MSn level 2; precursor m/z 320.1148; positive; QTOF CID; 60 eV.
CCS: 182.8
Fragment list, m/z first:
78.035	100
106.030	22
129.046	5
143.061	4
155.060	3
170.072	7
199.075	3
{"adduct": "[M+H]+", "formula": "C17H13N5O2", "smiles": "Cc1c[nH]c(=O)n1-c1cccc(-c2noc(-c3cccnc3)n2)c1", "name": "5-methyl-1-{3-[5-(pyridin-3-yl)-1,2,4-oxadiazol-3-yl]phenyl}-2,3-dihydro-1H-imidazol-2-one"}
